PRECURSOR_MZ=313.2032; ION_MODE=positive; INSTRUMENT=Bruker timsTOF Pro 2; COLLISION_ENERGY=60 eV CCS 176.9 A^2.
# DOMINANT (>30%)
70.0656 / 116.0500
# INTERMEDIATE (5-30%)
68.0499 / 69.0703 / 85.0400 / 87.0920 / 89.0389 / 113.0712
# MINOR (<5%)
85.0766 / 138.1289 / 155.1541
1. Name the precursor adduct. [M+H]+
2. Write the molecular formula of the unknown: C18H24N4O
3. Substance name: 1-[(3-cyanophenyl)methyl]-3-(1-cyclopentylpyrrolidin-3-yl)urea
4. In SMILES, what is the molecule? C1CCC(N2CCC(NC(=O)NCc3cccc(C#N)c3)C2)C1
